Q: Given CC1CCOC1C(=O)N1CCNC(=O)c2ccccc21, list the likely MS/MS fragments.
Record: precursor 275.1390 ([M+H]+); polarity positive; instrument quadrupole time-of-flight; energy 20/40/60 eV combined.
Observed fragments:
pic 77.0389 intensité 22, pic 85.0654 intensité 267, pic 91.0551 intensité 54, pic 113.0601 intensité 23, pic 118.0661 intensité 262, pic 120.0818 intensité 108, pic 145.0772 intensité 105, pic 163.0874 intensité 999, pic 257.1295 intensité 24, pic 275.1390 intensité 269
Collision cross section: 157.2
